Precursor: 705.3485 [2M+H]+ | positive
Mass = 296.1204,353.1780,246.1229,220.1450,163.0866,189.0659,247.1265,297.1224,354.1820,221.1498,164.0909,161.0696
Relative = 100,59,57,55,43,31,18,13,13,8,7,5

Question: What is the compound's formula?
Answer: C17H22F2N4O2
Question: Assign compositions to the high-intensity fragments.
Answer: 353.1780 C17H23F2N4O2+; 296.1204 C14H16F2N3O2+; 189.0659 C10H9N2O2+; 163.0866 C9H11N2O+
Question: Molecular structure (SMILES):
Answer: Cn1ccnc1C1C(C(=O)NC2CC(F)(F)C2)CCC(=O)N1C1CC1
Question: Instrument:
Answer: Bruker timsTOF Pro 2
Question: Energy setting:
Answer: 60 eV
Question: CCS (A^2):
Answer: 244.3
